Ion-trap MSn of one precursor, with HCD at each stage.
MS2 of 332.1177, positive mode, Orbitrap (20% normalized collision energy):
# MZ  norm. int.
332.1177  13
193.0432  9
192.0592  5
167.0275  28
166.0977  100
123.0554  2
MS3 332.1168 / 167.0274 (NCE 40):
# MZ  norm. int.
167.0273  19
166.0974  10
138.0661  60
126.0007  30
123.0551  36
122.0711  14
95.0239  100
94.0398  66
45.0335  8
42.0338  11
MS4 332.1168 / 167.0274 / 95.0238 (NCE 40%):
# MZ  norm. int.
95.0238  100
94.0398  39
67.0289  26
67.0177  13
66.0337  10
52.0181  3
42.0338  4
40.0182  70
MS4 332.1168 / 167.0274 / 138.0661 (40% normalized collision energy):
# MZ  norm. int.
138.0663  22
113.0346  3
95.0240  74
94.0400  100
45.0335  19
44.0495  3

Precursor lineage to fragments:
C15H18N5O2S+, minus C8H11N3O gives C7H7N2OS+, minus C3H4S gives C4H3N2O+
Q: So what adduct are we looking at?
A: [M+H]+
Q: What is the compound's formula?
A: C15H17N5O2S
Q: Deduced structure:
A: CCn1nccc1C(=O)NCCn1c(C)nc2sccc2c1=O
